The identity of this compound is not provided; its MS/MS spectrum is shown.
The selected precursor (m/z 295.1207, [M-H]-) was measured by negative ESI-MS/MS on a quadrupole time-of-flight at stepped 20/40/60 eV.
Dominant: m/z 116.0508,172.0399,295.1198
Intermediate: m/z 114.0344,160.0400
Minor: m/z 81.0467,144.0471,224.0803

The [M-H]- assignment implies a neutral mass of 295.1207 + 1.0073 = 296.1280 Da.
Formula: C16H16N4O2, +2.2 ppm, RDBE 11 (one of 28 candidates at 10 ppm).
With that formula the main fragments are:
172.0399 C10H6NO2-, loss of C6H9N3
160.0400 C9H6NO2-, loss of C7H9N3
116.0508 C8H6N-, loss of C8H9N3O2
114.0344 C8H4N-, loss of C8H11N3O2
Structural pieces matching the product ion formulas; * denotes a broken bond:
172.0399 *COC(=O)c1cccc2cc[nH]c12
160.0400 *OC(=O)c1cccc2cc[nH]c12
116.0508 *c1cccc2cc[nH]c12
114.0344 *c1cccc2cc[nH]c12
Here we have (4-cyclopropyl-5-methyl-4H-1,2,4-triazol-3-yl)methyl 1H-indole-7-carboxylate, C16H16N4O2, whose SMILES is Cc1nnc(COC(=O)c2cccc3cc[nH]c23)n1C1CC1.
